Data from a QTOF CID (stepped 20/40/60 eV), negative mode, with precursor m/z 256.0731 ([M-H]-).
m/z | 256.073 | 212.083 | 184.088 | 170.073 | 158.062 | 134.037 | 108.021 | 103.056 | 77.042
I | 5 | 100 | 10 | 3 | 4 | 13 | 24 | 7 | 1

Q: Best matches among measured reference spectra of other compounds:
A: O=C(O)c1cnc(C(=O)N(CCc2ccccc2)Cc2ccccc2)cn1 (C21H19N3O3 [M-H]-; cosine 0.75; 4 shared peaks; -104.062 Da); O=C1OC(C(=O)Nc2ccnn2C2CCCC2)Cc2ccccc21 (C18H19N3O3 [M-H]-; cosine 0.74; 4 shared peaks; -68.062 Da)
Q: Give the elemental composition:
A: C13H11N3O3
Q: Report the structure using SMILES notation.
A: c1n[nH]cc1NC(=O)C1Cc2ccccc2C(=O)O1
